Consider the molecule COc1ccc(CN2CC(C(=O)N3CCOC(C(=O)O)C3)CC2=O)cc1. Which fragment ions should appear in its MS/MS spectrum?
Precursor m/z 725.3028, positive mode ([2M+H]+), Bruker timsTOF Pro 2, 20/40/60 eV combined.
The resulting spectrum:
strong (>30%): 121.065 [C8H9O+] 255.097 [C11H15N2O5+] 363.155 [C18H23N2O6+]
medium (5-30%): 226.071 [C10H12NO5+]
CCS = 255.8
